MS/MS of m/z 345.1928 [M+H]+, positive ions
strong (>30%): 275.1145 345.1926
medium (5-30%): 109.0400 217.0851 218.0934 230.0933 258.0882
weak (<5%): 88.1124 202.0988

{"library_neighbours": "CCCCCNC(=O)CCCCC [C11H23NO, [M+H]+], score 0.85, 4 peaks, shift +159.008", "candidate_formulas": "C18H24N4O3 (+2.0 ppm), C16H29N2O4P (-2.8 ppm), C18H27ClF2N2 (+7.1 ppm); 43 CHNOPSFCl formulas within 10 ppm", "formula": "C18H24N4O3", "smiles": "CC(C)C(C)NC(=O)COc1ccc(NC(=O)c2cnn(C)c2)cc1", "instrument": "Bruker timsTOF Pro 2", "collision_energy": "20 eV", "ccs": "185.8"}
